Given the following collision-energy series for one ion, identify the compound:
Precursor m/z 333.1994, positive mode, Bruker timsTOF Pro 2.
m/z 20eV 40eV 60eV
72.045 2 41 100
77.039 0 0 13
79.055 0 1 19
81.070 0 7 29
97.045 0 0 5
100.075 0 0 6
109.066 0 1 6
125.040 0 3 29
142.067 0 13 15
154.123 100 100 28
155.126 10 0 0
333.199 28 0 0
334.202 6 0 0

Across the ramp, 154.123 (C9H16NO+) is the base peak at the low end and 72.045 (C3H6NO+) at the high end.
Precursor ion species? [M+H]+
Based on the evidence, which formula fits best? C16H26F2N2O3
Annotation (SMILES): CN(C)C(=O)C1CCCC(NC(=O)C(F)(F)C2(O)CCCC2)C1
